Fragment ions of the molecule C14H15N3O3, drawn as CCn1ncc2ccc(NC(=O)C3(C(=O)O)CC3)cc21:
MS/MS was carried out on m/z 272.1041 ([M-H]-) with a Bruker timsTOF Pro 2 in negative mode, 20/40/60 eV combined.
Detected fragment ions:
131.049:0.65 / 158.036:0.10 / 160.088:0.58 / 228.114:1.00 / 272.104:0.08
Ion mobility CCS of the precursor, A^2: 169.3
